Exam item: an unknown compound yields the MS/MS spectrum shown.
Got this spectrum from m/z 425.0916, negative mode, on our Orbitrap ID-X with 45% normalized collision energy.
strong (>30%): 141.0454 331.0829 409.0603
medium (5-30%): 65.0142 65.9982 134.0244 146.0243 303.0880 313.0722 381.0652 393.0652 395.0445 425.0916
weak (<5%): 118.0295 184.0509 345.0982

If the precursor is [M-H]-, then M = 425.0916 + 1.0073 = 426.0989 Da.
5 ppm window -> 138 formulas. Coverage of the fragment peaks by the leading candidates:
C15H19ClN8O3S -0.1 ppm, 100%
C17H22ClF3N2O3S -0.7 ppm, 99%
C15H16ClF5N6O -1.3 ppm, 91%
C20H18N4O5S -2.1 ppm, 100%
Tied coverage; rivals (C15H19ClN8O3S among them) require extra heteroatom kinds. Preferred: C20H18N4O5S, -2.1 ppm, RDBE 14.
Top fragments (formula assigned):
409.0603 C19H13N4O5S-, loss of CH4
381.0652 C18H13N4O4S-, loss of C2H4O
331.0829 C18H11N4O3-, loss of C2H6O2S
313.0722 C18H9N4O2-, loss of C2H8O3S
303.0880 C17H11N4O2-, loss of C3H6O3S
Identified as c1ccc(-n2nc(S(C)(=O)=O)c3c(=O)[nH]c(-c4cccc(OC)c4OC)nc32)cc1 (molecular formula C20H18N4O5S).
